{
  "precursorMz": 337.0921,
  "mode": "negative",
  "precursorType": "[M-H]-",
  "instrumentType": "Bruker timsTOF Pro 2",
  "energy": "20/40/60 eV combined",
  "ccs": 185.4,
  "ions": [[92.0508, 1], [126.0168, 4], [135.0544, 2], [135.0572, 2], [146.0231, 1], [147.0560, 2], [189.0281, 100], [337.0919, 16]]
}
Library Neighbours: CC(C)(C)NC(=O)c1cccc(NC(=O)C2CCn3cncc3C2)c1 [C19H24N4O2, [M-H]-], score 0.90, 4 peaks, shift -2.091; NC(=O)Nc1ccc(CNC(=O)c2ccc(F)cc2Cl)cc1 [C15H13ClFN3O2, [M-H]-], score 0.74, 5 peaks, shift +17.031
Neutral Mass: 338.0991
Candidate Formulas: C9H21ClF2N4O3S (+0.8 ppm), C15H13F3N4O2 (+0.9 ppm), C12H20ClFN4O2S (+4.2 ppm); 88 CHNOPSFCl formulas within 10 ppm
Formula: C15H13F3N4O2
Precursor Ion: C15H12F3N4O2-
Fragments: 189.0281 C7H4F3N2O-
Groups: amide; urea; benzene ring; pyridine; trifluoromethyl
Smiles: NC(=O)Nc1ccc(CNC(=O)c2ccc(C(F)(F)F)cn2)cc1
